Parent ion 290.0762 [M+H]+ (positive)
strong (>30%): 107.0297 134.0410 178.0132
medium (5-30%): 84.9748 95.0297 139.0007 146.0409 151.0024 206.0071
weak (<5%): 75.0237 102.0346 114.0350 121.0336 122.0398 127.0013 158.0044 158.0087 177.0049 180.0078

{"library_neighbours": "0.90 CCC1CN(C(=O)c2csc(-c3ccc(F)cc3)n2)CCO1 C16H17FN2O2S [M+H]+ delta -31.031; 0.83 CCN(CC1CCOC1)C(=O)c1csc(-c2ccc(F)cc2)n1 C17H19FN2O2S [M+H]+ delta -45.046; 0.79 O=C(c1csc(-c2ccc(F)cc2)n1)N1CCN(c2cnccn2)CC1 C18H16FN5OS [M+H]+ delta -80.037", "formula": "C14H12FN3OS", "precursor_ion": "C14H13FN3OS+", "fragments": "206.0071 C10H5FNOS+; 178.0132 C9H5FNS+; 95.0297 C6H4F+", "groups": "amide, nitrile, benzene ring, thiazole, aryl fluoride", "smiles": "c1cccc(F)c1-c1nc(C(=O)N(C)CCC#N)cs1", "instrument": "Bruker timsTOF Pro 2", "collision_energy": "60 eV", "ccs": "160.3"}
